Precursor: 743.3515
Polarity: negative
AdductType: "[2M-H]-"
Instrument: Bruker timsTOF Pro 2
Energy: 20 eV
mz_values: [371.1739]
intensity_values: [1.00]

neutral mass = 372.1798
formula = C19H24N4O4
